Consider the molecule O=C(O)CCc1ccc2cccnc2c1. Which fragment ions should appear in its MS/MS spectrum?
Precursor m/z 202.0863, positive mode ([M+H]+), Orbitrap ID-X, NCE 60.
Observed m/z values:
[117.057 [28]  142.065 [224]  143.073 [1000]  156.081 [65]]
